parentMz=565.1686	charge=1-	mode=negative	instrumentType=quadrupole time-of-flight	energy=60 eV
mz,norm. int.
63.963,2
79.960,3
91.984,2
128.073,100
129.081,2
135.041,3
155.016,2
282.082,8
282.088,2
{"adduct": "[2M-H]-", "formula": "C13H17NO4S", "fragments": "282.082 C13H16NO4S-; 128.073 C6H10NO2-", "smiles": "O=C(O)C1CCN(S(=O)(=O)Cc2ccccc2)CC1"}
